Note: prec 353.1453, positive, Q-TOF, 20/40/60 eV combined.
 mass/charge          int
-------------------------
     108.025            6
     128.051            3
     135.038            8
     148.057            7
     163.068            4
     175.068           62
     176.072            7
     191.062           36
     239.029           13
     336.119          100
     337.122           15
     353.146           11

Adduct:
[M+H]+
Which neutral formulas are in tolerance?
C15H20N4O6 (-0.7 ppm), C11H16F4N8O (-0.8 ppm), C16H21FN4O2S (+3.1 ppm), C18H19F3N2O2 (-5.2 ppm); 76 CHNOPSFCl formulas within 10 ppm
Provide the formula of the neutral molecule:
C16H21FN4O2S
Which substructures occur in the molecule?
primary amine; sulfonamide; benzene ring; piperidine; pyrazole; aryl fluoride
Connectivity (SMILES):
C1CC(CN)CCN1S(=O)(=O)c1ccc(-n2cc(C)cn2)c(F)c1
